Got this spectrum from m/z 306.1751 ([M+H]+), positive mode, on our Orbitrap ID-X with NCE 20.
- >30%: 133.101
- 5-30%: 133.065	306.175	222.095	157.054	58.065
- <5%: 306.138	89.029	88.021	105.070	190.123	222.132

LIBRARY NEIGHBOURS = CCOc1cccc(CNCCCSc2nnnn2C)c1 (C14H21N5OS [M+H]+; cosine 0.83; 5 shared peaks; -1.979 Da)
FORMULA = C15H23N5S
FRAGMENTS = 157.054 C5H9N4S+; 133.101 C10H13+; 89.029 C3H7NS+; 88.021 C3H6NS+; 58.065 C3H8N+
